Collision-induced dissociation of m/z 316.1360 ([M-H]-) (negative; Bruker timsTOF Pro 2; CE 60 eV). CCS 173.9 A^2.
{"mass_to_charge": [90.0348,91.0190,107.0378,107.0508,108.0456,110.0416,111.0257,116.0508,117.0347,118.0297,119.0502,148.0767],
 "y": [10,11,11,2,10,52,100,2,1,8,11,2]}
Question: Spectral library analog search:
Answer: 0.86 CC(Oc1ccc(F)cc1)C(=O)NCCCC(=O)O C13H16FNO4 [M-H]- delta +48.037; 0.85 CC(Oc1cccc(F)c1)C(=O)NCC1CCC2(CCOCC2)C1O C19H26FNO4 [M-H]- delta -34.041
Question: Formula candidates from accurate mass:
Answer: C18H20FNO3 (+1.7 ppm), C10H19N7O5 (-4.7 ppm), C21H19NO2 (+5.4 ppm), C16H17F2N5 (-6.1 ppm), C11H23N7S2 (-7.4 ppm); 37 CHNOPSFCl formulas within 10 ppm
Question: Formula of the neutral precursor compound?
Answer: C18H20FNO3
Question: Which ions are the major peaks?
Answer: 119.0502 C8H7O-, 111.0257 C6H4FO-, 108.0456 C6H6NO-, 91.0190 C6H3O-
Question: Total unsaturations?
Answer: 9
Question: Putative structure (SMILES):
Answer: CCC(Oc1ccccc1F)C(=O)NCCc1ccccc1O
